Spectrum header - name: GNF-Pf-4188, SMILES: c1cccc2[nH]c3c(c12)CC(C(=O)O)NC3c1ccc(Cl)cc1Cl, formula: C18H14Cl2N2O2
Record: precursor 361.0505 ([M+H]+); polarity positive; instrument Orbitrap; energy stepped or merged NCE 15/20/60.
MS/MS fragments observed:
74.0236,8
217.0888,57
218.0967,21
238.0421,7
252.0577,30
253.0655,10
288.0345,100
361.0503,17
